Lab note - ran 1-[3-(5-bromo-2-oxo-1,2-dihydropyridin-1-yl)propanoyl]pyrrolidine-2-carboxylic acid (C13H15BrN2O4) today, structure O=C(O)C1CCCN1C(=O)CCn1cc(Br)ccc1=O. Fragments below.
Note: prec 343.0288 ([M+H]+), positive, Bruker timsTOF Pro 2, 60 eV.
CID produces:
[173.9575, 50]|[155.9442, 68] (C5H3BrN+)|[124.0764, 100] (C7H10NO+)|[70.0657, 95] (C4H8N+)
CCS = 166.2
